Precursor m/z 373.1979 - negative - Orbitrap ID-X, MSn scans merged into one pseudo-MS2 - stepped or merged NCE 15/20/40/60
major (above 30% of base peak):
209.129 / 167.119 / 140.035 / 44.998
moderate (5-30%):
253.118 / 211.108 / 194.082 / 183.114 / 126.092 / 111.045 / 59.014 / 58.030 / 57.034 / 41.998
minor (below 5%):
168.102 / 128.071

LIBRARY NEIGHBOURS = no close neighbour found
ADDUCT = [M+HCOO]-
FORMULA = C16H28N2O5
FRAGMENTS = 209.129 C11H17N2O2-, 167.119 C9H15N2O-, 44.998 CHO2-
CLASS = Amino acids, peptides, and analogues
GROUPS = ester, amide, carbamate
SMILES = C(C)(C)(C)OC(=O)NC(CCC)C(OC(C)=O)C(=O)NC1CC1
